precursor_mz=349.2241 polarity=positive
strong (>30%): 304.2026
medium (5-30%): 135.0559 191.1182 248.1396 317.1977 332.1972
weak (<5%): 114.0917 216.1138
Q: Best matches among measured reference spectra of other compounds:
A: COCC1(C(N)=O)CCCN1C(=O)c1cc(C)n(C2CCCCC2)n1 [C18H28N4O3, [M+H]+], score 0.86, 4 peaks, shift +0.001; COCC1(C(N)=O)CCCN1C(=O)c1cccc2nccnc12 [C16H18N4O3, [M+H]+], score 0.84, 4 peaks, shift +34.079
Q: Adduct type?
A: [M+H]+
Q: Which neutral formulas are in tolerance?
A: C18H28N4O3 (+2.0 ppm), C13H29ClN8O (+4.4 ppm), C13H28F4N4O2 (+5.7 ppm), C17H32O7 (+5.8 ppm), C15H32N4O3S (-7.7 ppm); 22 CHNOPSFCl formulas within 10 ppm
Q: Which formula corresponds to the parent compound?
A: C18H28N4O3
Q: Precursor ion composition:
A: C18H29N4O3+
Q: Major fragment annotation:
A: 304.2026 C17H26N3O2+; 248.1396 C13H18N3O2+; 191.1182 C11H15N2O+
Q: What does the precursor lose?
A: CH3NO (formamide (or NH3 + CO)) to 304.2026
Q: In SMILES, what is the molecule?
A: COCC1(C(N)=O)CCCN1C(=O)c1cc(C2CC2)n(C(C)(C)C)n1
Q: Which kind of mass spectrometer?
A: Bruker timsTOF Pro 2
Q: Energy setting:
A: 20 eV
Q: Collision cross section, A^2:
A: 187.4
